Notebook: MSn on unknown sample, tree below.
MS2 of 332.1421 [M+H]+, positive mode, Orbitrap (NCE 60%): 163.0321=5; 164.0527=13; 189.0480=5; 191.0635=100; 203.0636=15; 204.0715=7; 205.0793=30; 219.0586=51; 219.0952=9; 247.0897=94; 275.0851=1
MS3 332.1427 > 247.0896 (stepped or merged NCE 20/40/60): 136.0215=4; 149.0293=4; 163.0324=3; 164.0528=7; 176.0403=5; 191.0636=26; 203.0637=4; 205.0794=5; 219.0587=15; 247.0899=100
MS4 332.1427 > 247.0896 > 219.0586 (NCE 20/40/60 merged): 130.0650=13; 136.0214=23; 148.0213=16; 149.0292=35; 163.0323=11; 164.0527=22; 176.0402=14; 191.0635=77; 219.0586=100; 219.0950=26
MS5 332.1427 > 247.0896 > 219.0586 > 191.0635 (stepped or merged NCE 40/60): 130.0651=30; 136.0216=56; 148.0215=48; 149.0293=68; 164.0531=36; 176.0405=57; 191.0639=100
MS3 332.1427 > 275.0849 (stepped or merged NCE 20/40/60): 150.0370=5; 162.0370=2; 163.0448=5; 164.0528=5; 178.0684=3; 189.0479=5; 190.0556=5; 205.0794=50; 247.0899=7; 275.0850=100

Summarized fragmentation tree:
C17H22N3O2S+ -(C4H7NO)-> C13H15N2OS+ -(C2H4)-> C11H11N2OS+ -(CO)-> C10H11N2S+
C17H22N3O2S+ -(C3H7N)-> C14H15N2O2S+
Q: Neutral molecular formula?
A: C17H21N3O2S
Q: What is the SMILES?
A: CCc1cccc2sc(N3CCOC(C(=O)NC4CC4)C3)nc12
Q: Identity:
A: N-cyclopropyl-4-(4-ethyl-1,3-benzothiazol-2-yl)morpholine-2-carboxamide
